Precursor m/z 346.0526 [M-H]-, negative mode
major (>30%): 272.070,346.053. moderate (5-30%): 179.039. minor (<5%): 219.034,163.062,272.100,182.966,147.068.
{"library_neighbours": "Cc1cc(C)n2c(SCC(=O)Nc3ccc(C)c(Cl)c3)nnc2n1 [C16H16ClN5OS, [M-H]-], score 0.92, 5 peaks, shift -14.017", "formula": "C15H14ClN5OS", "smiles": "Cc1cc(C)n2nc(SCC(=O)Nc3ccc(Cl)cc3)nc2n1", "instrument": "Orbitrap ID-X", "collision_energy": "NCE 20%"}
